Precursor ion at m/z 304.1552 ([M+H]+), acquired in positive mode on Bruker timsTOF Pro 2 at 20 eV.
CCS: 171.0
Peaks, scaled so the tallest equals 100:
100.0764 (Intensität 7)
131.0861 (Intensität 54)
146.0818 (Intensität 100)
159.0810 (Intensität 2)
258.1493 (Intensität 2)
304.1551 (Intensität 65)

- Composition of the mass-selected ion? C17H22NO4+
- Dominant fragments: 146.0818 C6H12NO3+; 131.0861 C10H11+; 100.0764 C5H10NO+
- What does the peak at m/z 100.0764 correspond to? C5H10NO+
- What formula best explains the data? C17H21NO4
- Structure, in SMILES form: COC1(C(=O)O)CCN(C(=O)C2CCc3ccccc3C2)C1
- Known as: 3-methoxy-1-(1,2,3,4-tetrahydronaphthalene-2-carbonyl)pyrrolidine-3-carboxylic acid
